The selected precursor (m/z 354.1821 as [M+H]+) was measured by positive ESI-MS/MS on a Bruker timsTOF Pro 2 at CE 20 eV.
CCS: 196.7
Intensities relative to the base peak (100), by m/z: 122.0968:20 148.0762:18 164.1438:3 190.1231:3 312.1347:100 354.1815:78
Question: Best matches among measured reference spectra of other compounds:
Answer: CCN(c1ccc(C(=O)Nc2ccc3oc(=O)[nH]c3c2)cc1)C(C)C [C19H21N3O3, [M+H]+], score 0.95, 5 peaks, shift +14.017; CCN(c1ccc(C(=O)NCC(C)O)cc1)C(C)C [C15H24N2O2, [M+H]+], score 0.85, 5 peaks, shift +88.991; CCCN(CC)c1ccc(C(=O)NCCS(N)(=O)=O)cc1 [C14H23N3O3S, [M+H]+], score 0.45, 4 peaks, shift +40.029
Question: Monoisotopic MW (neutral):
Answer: 353.1739
Question: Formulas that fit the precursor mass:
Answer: C20H23N3O3 (+2.5 ppm), C14H24N7O2P (+5.4 ppm), C13H28N3O6P (+9.2 ppm); 45 CHNOPSFCl formulas within 10 ppm
Question: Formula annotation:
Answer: C20H23N3O3
Question: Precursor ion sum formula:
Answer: C20H24N3O3+
Question: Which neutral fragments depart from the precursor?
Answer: C3H6 (propene) to 312.1347
Question: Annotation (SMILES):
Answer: CCN(c1ccc(C(=O)Nc2ccc3c(c2)oc(=O)n3C)cc1)C(C)C
